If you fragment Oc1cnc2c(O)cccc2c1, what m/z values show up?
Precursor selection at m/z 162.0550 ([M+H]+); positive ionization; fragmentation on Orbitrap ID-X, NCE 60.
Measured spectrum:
strong (>30%): 79.054 89.038 116.049 134.060 144.044 162.055
medium (5-30%): 95.049 106.065 107.049 117.057 133.052
